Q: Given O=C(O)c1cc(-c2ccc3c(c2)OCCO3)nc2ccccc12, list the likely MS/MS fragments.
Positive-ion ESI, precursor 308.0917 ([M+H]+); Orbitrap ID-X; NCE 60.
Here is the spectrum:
mass_to_charge: [180.081, 191.073, 192.081, 208.076, 220.076, 224.071, 236.071, 252.066, 308.092]
intensity: [5, 5, 3, 4, 2, 48, 8, 100, 19]
assignment: [null, "C14H9N+", "C14H10N+", "C14H10NO+", "C15H10NO+", null, "C15H10NO2+", "C15H10NO3+", "C18H14NO4+"]
